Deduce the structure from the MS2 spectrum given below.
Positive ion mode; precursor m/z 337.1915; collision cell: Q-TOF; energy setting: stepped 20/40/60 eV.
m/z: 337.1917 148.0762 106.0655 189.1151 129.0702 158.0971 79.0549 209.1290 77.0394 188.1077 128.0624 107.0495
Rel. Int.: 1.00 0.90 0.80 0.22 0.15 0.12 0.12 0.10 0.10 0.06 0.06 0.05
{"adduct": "[M+H]+", "neutral_mass": "336.1838", "diagnostic_ions": "77.0394 = phenyl", "formula": "C21H24N2O2", "smiles": "CC(=O)Nc1cccc(CN2CCOC3(CCc4ccccc43)C2)c1"}
